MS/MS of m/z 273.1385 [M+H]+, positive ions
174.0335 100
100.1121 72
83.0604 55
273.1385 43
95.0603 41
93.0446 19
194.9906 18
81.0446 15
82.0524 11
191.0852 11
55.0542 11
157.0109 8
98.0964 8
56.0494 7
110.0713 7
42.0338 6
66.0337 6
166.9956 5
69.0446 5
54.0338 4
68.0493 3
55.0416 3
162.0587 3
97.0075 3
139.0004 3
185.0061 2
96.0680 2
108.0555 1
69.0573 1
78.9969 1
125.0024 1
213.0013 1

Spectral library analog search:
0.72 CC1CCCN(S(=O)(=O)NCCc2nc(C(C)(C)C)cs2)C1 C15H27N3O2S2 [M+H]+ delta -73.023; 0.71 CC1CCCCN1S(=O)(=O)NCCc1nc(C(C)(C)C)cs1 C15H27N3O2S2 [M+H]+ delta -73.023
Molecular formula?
C11H20N4O2S
Formula, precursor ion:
C11H21N4O2S+
Annotated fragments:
174.0335 C5H8N3O2S+; 100.1121 C6H14N+; 83.0604 C4H7N2+
List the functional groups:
sulfonamide, piperidine, pyrazole
Structure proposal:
S(=O)(=O)(NCc1cn[nH]c1C)N1CCCCC1C
Instrument:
Orbitrap ID-X, MSn scans merged into one pseudo-MS2
Energy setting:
NCE 20/30/40/60 merged
